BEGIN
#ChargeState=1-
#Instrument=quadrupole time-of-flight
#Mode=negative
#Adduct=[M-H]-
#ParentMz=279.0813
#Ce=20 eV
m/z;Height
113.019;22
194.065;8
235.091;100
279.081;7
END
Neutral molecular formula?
C13H16N2O3S
What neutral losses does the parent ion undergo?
CO2 (carbon dioxide) to 235.091
Give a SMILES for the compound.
O=C(NCc1nc(C(=O)O)cs1)C1CC2CCC1C2
